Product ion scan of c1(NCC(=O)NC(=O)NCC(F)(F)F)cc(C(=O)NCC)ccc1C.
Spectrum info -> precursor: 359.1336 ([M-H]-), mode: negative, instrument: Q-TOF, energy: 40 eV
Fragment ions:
mz: 189.104 118.066 146.061 216.114 217.098 234.126 191.118 187.088 177.102 190.112
height: 100 30 28 27 26 15 7 5 3 2
label: [C11H13N2O-] [C8H8N-] [C9H8NO-] [C12H14N3O-] [C12H13N2O2-] - [C11H15N2O-] [C11H11N2O-] [C10H13N2O-] [C11H14N2O-]
Ion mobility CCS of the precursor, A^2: 181.8
